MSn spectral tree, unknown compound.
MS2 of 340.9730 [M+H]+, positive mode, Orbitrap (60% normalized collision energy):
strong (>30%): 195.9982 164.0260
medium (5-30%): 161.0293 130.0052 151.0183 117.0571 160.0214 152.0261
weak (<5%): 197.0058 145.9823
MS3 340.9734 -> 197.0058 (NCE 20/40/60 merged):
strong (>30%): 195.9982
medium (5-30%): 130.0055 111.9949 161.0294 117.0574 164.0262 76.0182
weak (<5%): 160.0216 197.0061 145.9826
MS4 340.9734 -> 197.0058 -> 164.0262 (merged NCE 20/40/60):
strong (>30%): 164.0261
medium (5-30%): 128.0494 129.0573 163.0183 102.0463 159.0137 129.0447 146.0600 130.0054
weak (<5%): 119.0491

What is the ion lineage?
C14H11Cl2N2S2+ -(C5H3ClNS)-> C9H8ClNS+ -(HS)-> C9H7ClN+
Formula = C14H10Cl2N2S2
Smiles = Clc1ccc(SCC#CCSc2ccc(Cl)cn2)nc1
